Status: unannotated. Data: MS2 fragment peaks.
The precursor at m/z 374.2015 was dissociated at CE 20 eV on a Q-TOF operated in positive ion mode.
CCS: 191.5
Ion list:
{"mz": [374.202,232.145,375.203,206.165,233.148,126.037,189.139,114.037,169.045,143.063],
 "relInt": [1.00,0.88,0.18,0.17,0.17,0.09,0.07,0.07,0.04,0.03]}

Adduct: [M+H]+
Formula: C19H27N5OS
Smiles: Cc1nc(C)c(CNC(=O)NC2CCN(C(C)c3ccncc3)CC2)s1
Name: 3-[(2,4-dimethyl-1,3-thiazol-5-yl)methyl]-1-{1-[1-(pyridin-4-yl)ethyl]piperidin-4-yl}urea
